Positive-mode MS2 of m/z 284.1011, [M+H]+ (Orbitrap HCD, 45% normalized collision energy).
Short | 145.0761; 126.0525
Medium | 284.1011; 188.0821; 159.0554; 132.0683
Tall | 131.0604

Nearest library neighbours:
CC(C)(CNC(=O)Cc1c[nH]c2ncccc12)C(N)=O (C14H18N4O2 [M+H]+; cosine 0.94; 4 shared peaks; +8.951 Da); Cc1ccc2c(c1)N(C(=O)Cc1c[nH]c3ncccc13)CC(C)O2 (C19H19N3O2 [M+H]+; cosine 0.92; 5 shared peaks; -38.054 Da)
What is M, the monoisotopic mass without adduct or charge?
283.0932
Possible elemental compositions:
C13H12F3N3O (+2.0 ppm), C9H14N7O2P (-3.0 ppm), C12H23Cl2NS (+3.5 ppm), C11H17N5S2 (+4.5 ppm); 15 CHNOPSFCl formulas within 5 ppm
Top-ranked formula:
C13H12F3N3O
Precursor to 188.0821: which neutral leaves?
C3H3F3
Annotation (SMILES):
C1(C(F)(F)F)CN(C(=O)Cc2c[nH]c3ncccc23)C1
